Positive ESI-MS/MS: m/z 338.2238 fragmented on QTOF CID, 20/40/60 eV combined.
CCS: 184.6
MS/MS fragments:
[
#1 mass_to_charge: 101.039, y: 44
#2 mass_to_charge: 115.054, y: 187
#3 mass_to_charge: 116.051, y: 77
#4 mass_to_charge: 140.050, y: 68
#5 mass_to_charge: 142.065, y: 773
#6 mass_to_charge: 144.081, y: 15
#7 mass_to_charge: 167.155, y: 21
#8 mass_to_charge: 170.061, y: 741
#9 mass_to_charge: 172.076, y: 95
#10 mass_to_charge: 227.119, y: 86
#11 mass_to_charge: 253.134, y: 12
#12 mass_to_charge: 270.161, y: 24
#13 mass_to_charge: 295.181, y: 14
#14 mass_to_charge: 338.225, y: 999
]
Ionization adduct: [M+H]+
Formula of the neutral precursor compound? C21H27N3O
Structure, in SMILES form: c12ccccc1nc(C)c(C(=O)N1CCCN(C3CCCC3)CC1)c2
